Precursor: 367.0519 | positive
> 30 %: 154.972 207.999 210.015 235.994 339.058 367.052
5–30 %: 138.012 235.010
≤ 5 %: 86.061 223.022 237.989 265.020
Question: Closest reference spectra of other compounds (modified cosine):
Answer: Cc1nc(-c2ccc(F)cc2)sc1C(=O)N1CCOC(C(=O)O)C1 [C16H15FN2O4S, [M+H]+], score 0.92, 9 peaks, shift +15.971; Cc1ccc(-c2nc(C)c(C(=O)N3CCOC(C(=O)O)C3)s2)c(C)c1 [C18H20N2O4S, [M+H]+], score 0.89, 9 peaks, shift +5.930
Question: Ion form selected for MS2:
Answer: [M+H]+
Question: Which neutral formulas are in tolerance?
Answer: C24H11ClO2 (-0.4 ppm), C9H6F4N8O4 (-0.5 ppm), C16H15ClN2O4S (+1.4 ppm), C19H12Cl2N4 (+2.0 ppm); 172 CHNOPSFCl formulas within 10 ppm
Question: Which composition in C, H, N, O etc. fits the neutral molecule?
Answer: C16H15ClN2O4S
Question: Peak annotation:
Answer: 339.058 C15H16ClN2O3S+; 235.994 C11H7ClNOS+; 235.010 C11H8ClN2S+; 210.015 C10H9ClNS+; 207.999 C10H7ClNS+
Question: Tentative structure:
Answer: Cc1nc(-c2cccc(Cl)c2)sc1C(=O)N1CCOC(C(=O)O)C1
Question: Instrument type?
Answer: Bruker timsTOF Pro 2
Question: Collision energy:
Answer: 40 eV
Question: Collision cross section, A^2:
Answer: 182.8
